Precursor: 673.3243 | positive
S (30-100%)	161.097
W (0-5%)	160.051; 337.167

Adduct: [2M+H]+. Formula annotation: C19H20N4O2. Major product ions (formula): 161.097 C11H13O+. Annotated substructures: amide; methoxy; benzene ring; pyrazole; pyrimidine. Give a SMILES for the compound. COc1ccc(C(NC(=O)c2cnn3ccc(C)nc23)C2CC2)cc1. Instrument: Bruker timsTOF Pro 2. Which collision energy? 40 eV. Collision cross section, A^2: 251.6.
